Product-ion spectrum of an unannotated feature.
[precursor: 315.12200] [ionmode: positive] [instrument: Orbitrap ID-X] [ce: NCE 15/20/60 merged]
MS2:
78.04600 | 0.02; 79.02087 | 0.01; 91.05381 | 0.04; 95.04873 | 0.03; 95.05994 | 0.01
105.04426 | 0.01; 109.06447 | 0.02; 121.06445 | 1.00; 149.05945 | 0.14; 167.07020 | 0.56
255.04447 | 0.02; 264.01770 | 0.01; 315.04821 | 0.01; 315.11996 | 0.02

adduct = [M+H]+
formula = C18H18O5
groups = ester, ketone, methoxy, benzene ring
smiles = COc1ccc(CC(=O)OCC(=O)c2ccc(OC)cc2)cc1
